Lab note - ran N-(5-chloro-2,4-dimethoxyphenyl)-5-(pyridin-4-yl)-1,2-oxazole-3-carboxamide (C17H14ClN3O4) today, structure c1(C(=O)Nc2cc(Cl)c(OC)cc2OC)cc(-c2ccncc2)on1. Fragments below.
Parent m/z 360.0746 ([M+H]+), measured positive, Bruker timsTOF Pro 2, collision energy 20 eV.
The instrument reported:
360.075;918
345.052;112
329.057;613
324.099;181
317.056;22
301.062;275
300.054;28
297.110;64
296.104;125
281.080;34
280.108;28
147.056;999
CCS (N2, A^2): 200.1
